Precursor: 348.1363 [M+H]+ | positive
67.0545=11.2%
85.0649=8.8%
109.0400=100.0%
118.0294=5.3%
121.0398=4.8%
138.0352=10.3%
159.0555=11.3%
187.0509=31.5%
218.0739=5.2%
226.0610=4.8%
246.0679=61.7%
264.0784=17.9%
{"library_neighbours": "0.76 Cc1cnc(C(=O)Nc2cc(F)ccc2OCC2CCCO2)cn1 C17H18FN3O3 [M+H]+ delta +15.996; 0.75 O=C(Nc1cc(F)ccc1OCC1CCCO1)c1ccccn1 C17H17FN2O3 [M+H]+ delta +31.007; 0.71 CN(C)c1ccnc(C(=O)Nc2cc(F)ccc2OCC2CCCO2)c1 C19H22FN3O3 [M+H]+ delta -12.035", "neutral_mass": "347.1281", "formula": "C17H18FN3O4", "smiles": "Cc1c(C(=O)Nc2cc(C(=O)O)ccc2F)cnn1C1CCOCC1", "instrument": "Bruker timsTOF Pro 2", "collision_energy": "40 eV", "ccs": "183.0"}
